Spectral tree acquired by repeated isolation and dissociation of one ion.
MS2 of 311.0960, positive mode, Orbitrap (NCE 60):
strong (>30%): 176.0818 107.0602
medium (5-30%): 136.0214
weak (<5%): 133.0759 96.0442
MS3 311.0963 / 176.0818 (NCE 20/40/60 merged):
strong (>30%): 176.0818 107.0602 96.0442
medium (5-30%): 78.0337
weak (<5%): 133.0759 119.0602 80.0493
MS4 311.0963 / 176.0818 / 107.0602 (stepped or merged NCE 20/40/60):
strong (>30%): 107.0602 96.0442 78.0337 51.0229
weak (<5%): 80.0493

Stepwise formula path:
C16H15N4OS+, minus C7H5NS gives C9H10N3O+, minus C3H3NO gives C6H7N2+
Ion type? [M+H]+. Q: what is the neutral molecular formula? C16H14N4OS. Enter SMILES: O=C(NC1CN(c2ccccn2)C1)c1nc2ccccc2s1.
